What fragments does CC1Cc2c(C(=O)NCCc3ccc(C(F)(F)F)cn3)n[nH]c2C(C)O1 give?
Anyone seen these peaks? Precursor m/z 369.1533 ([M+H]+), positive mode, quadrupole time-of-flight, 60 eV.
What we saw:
weak (up to 5%) at m/z 77.039, 126.016, 127.036, 154.047.
medium (5 to 30%) at m/z 146.022 [C6H3F3N+], 162.054 [C9H8NO2+], 179.083 [C9H11N2O2+].
strong (over 30%) at m/z 135.056, 174.053 [C8H7F3N+].
